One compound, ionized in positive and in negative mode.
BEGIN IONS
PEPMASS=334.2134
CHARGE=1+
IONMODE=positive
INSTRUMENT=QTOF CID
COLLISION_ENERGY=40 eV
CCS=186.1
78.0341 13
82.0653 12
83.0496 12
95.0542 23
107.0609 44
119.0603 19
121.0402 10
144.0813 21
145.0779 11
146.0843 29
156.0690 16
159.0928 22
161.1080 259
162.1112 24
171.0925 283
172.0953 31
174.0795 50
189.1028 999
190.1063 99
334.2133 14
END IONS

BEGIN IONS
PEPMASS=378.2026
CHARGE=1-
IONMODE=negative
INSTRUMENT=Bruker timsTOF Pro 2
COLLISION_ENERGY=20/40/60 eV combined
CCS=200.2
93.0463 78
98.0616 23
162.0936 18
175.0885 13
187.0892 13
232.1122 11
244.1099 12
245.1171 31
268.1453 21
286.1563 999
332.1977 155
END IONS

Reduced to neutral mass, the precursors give 333.2061 from 334.2134 as [M+H]+, 333.2044 from 378.2026 as [M+HCOO]-.
Which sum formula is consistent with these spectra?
C18H27N3O3
Top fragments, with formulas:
from the [M+HCOO]- precursor, 332.1977 C18H26N3O3-; 286.1563 C16H20N3O2-; 93.0463 C5H5N2-
Which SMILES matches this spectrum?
CCOC1CC(O)(CNC(=O)C2CN(c3ccccn3)CC2C)C1
